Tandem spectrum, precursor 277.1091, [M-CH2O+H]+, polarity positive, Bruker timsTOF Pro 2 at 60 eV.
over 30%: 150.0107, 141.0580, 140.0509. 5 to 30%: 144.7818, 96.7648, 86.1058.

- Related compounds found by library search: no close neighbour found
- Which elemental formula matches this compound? C16H19ClN2O2
- Label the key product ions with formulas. 141.0580 C10H7N+; 140.0509 C10H6N+
- Functional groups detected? alcohol; methoxy; tertiary amine; benzene ring; pyridine; pyrrolidine; aryl chloride
- Deduced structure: COC1CC(CO)N(Cc2ccc(Cl)c3cccnc23)C1
- Which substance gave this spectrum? [(2S,4R)-1-[(5-chloroquinolin-8-yl)methyl]-4-methoxypyrrolidin-2-yl]methanol
